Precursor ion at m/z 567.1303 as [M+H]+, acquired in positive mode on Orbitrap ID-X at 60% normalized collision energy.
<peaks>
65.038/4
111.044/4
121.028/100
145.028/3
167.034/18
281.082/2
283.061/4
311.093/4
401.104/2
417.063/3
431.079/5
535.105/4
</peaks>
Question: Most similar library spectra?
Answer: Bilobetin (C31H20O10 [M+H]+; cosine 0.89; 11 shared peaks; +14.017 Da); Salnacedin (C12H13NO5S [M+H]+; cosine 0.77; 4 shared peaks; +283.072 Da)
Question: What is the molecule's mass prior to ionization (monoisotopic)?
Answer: 566.1213
Question: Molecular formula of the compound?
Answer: C32H22O10
Question: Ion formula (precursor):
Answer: C32H23O10+
Question: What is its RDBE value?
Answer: 22
Question: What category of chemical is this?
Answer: Phenylpropanoids and polyketides > Flavonoids > Biflavonoids and polyflavonoids
Question: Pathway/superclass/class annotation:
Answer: Shikimates and Phenylpropanoids; Flavonoids
Question: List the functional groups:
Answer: phenol, methoxy, benzene ring
Question: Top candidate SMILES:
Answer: COc1cc(O)c2c(=O)cc(-c3ccc(OC)c(-c4c(O)cc(O)c5c(=O)cc(-c6ccc(O)cc6)oc45)c3)oc2c1
Question: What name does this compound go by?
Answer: Ginkgetin
Question: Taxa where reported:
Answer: Ginkgo biloba, Taxus cuspidata, Taxus wallichiana and 5 more
